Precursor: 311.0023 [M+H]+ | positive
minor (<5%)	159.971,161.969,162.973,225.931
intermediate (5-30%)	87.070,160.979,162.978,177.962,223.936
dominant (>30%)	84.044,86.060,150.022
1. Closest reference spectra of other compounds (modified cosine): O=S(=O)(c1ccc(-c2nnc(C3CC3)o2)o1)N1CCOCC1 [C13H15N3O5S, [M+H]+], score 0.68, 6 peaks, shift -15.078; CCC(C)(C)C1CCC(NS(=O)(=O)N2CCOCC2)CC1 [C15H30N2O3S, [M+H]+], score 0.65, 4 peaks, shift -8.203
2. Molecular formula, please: C10H12Cl2N2O3S
3. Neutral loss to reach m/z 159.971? C4H9NO3S
4. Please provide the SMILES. S(=O)(=O)(Nc1cc(Cl)cc(Cl)c1)N1CCOCC1
5. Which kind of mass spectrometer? Bruker timsTOF Pro 2
6. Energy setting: 20 eV
7. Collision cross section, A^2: 163.8
